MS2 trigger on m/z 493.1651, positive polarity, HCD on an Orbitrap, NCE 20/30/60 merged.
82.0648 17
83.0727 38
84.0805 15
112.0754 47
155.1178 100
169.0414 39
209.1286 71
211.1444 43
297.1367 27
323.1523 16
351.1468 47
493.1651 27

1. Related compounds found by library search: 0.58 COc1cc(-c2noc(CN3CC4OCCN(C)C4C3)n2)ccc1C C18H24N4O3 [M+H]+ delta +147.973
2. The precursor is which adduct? [M+H]+
3. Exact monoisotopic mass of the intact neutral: 492.1583
4. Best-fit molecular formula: C25H30Cl2N2O4
5. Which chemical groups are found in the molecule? amide; benzene ring; aryl chloride
6. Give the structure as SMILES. Cc1cc(Cl)ccc1OC(C)C(=O)N1CCCN(C(=O)C(C)Oc2ccc(Cl)cc2C)CC1
